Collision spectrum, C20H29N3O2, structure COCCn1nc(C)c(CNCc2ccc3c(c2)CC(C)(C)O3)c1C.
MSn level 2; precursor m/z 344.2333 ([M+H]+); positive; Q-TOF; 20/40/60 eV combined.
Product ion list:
M/Z|Intensity|assignment
344.233|100|C20H30N3O2+
167.118|64|C9H15N2O+
161.096|4|C11H13O+
155.118|5|C8H15N2O+
135.091|14|C8H11N2+
123.091|4|C7H11N2+
119.049|3|C8H7O+
109.076|18|C6H9N2+
